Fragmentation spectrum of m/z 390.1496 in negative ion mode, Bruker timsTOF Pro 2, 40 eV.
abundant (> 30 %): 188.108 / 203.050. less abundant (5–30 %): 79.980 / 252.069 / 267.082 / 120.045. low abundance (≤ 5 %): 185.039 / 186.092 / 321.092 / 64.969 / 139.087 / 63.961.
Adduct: [M-H]-
Candidate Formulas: C19H25N3O4S (+0.8 ppm), C15H18F5N7 (+6.4 ppm), C15H27ClN5O3P (+7.3 ppm), C14H29ClF2N3O3P (-8.8 ppm); 106 CHNOPSFCl formulas within 10 ppm
Formula: C19H25N3O4S
Fragments: 252.069 C12H14NO3S-; 188.108 C12H14NO-; 79.980 H2NO2S-
Smiles: CC(C)c1cc(CNS(=O)(=O)C2CCCN(C(=O)c3ccccc3)C2)on1
